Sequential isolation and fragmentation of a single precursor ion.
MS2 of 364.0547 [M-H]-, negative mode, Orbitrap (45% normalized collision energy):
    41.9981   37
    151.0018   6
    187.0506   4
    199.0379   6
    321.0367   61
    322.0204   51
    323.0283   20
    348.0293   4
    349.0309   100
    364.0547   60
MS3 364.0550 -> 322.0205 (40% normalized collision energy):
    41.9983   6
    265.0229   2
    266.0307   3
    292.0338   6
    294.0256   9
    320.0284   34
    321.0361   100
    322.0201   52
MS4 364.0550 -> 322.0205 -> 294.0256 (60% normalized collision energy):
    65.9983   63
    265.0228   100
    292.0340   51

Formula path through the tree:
C19H11FN3O2S- -(C2H4N)-> C17H7FN2O2S- -(CO)-> C16H7FN2OS-
Q: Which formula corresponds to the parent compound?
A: C19H12FN3O2S
Q: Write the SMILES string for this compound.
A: CC1=NN=C(c2cc3c(F)cccc3s2)c2cc3oc(=O)[nH]c3cc2C1
Q: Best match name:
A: Afizagabar
